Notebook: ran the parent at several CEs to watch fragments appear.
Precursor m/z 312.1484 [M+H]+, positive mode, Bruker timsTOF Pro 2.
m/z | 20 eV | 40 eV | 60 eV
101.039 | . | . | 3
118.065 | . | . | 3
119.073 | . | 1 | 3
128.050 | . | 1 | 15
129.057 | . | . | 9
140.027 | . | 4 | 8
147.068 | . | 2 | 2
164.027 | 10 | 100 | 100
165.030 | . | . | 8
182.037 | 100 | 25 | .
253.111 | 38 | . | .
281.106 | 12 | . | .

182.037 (C9H9ClNO+) rules the low-energy spectrum, and 164.027 (C9H7ClN+) rules the high-energy one.
So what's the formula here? C15H22ClN3O2. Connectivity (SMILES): CCNc1ccc(Cl)cc1C(=O)NC(C(=O)NC)C(C)C.
